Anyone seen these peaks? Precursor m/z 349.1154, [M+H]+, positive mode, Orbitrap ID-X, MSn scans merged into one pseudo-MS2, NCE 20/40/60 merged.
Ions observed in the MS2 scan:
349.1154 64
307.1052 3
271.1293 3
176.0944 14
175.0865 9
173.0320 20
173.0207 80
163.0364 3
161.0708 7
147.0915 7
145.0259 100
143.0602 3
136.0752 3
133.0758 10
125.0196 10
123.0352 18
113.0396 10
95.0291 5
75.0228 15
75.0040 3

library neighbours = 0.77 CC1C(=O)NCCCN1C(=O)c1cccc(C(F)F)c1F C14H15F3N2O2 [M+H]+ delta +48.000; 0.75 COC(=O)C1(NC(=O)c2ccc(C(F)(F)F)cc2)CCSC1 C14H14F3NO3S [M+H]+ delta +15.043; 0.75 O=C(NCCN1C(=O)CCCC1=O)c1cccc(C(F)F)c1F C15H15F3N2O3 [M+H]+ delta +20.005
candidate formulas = C18H15F3N2O2 (-1.3 ppm), C14H24Cl2F2O3 (+3.1 ppm), C20H19ClF2O (-3.2 ppm), C15H16N4O6 (+3.3 ppm), C10H18Cl2N10 (-3.4 ppm); 49 CHNOPSFCl formulas within 5 ppm
formula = C18H15F3N2O2
precursor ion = C18H16F3N2O2+
fragments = 176.0944 C10H12N2O+; 175.0865 C10H11N2O+; 173.0207 C8H4F3O+; 147.0915 C9H11N2+; 145.0259 C7H4F3+; 133.0758 C8H9N2+; 125.0196 C7H3F2+; 75.0228 C6H3+
smiles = CN1C(=O)CCc2cc(NC(=O)c3ccc(C(F)(F)F)cc3)ccc21
